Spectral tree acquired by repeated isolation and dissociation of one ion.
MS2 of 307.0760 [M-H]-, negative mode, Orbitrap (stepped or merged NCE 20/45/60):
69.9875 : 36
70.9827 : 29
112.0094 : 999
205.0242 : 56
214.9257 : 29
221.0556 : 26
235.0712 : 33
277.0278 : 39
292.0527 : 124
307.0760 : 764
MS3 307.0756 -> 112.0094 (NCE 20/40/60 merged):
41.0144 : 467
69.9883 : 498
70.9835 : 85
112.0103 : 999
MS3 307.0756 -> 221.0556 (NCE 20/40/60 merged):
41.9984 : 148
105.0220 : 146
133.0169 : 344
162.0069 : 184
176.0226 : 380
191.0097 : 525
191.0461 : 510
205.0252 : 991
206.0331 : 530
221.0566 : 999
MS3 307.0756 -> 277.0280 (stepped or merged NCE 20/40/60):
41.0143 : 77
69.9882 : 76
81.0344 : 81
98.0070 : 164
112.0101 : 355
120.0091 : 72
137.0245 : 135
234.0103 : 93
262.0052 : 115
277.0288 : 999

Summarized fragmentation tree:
C14H15N2O4S- -(C10H11O4)-> C4H4N2S-
C14H15N2O4S- -(C2H6)-> C12H9N2O4S-
Q: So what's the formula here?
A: C14H16N2O4S
Q: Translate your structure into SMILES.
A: COc1cc(C(=O)Nc2nc(C)cs2)cc(OC)c1OC
